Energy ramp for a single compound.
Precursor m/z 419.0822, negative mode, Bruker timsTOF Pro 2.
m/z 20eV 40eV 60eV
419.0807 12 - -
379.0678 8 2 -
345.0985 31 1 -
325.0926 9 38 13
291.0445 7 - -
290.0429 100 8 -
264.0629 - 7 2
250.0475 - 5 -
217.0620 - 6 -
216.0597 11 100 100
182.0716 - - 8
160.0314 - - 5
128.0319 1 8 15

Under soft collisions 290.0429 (C13H12N3OS2-) leads; under hard collisions 216.0597 (C11H10N3S-) leads.
By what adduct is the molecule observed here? [M-H]-. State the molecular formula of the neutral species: C19H18F2N4OS2. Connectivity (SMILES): Nc1nc(SCC(=O)Nc2c(F)cccc2F)nc2sc3c(c12)CCCCC3.
